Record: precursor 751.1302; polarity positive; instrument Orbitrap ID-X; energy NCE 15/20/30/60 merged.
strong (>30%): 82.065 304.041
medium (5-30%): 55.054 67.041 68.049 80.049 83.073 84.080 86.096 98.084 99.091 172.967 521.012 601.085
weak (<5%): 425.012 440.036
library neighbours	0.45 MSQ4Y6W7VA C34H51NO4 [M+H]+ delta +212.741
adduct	[M+H]+
formula	C33H31Cl2F3N6O3S2
fragments	99.091 C5H11N2+; 86.096 C5H12N+; 84.080 C5H10N+; 83.073 C5H9N+; 82.065 C5H8N+; 80.049 C5H6N+; 68.049 C4H6N+; 55.054 C4H7+
diagnostic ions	84.080 = tetrahydropyridinium (piperidine type)
smiles	O=C(NN1CCCCC1)c1nn(-c2ccc(Cl)cc2Cl)c(-c2ccc(C#Cc3ccc(C(F)(F)F)cc3)s2)c1CNS(=O)(=O)N1CCCC1
name	CB1-IN-1
